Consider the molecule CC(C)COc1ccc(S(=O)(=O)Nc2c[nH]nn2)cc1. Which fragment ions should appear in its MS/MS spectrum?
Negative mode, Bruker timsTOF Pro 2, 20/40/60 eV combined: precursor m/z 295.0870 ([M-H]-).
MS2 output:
strong (>30%): 213.059 [C10H13O3S-] 295.088 [C12H15N4O3S-]
medium (5-30%): 92.026 108.021 149.097 [C10H13O-] 155.988
CCS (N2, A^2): 184.9
